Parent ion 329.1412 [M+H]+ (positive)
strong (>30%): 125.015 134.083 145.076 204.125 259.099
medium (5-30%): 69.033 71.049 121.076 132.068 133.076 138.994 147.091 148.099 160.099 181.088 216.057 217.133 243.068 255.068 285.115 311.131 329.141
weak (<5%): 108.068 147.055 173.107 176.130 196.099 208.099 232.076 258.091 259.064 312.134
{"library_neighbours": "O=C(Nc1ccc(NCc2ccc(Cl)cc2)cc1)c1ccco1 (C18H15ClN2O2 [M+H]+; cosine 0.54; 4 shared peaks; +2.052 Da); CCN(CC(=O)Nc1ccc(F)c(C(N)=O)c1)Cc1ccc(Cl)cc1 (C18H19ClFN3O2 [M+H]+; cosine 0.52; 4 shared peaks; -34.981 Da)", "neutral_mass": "328.1342", "candidate_formulas": "C19H21ClN2O (-1.0 ppm), C17H17FN4O2 (+1.1 ppm), C20H16N4O (+4.6 ppm); 23 CHNOPSFCl formulas within 5 ppm", "formula": "C19H21ClN2O", "diagnostic_ions": "125.015 = chlorobenzyl", "smiles": "c1cc(Cl)ccc1C(=O)c1cc(N)cc(N2CCC(C)CC2)c1", "instrument": "Orbitrap ID-X", "collision_energy": "NCE 45%"}
